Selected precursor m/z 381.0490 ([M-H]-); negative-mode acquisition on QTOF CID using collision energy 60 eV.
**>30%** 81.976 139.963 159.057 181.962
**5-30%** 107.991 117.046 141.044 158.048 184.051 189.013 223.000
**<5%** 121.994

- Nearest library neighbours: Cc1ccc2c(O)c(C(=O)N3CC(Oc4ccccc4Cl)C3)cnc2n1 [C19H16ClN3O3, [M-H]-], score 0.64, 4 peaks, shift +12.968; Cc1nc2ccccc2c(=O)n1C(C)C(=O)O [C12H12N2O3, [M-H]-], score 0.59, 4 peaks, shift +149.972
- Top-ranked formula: C18H14N4O2S2
- Annotated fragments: 223.000 C9H7N2OS2-; 189.013 C9H5N2OS-; 181.962 C6H2N2OS2-; 159.057 C9H7N2O-; 158.048 C9H6N2O-; 121.994 C5H2N2S-; 117.046 C7H5N2-
- Molecule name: 2-({[4-oxo-3-(prop-2-en-1-yl)-3H,4H-thieno[3,2-d]pyrimidin-2-yl]sulfanyl}methyl)-3,4-dihydroquinazolin-4-one
- What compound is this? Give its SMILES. [nH]1c(CSc2nc3ccsc3c(=O)n2CC=C)nc2ccccc2c1=O
